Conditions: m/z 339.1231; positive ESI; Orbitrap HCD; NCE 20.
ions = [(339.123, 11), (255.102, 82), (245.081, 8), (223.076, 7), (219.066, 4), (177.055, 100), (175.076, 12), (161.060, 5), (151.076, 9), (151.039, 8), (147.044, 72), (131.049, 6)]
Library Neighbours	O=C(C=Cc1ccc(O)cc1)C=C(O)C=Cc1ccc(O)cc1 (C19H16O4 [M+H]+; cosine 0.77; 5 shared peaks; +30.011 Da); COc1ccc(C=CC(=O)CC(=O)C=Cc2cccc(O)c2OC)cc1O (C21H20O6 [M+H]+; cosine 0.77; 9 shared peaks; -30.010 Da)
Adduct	[M+H]+
Candidate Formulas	C20H18O5 (+1.2 ppm), C9H22F3N4O2PS (+1.5 ppm), C11H12F2N10O (-1.6 ppm), C10H16F2N6O5 (+2.4 ppm), C8H18F4N6O2S (+3.0 ppm); 35 CHNOPSFCl formulas within 5 ppm
Formula	C20H18O5
Fragments	245.081 C14H13O4+; 219.066 C12H11O4+; 177.055 C10H9O3+; 175.076 C11H11O2+; 161.060 C10H9O2+; 151.076 C9H11O2+; 147.044 C9H7O2+; 131.049 C9H7O+
Class	Phenylpropanoids and polyketides > Diarylheptanoids > Linear diarylheptanoids
Np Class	Shikimates and Phenylpropanoids > Diarylheptanoids > Linear diarylheptanoids
Smiles	COc1cc(C=CC(=O)CC(=O)C=Cc2ccc(O)cc2)ccc1O
Name	Demethoxycurcumin
Main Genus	Curcuma
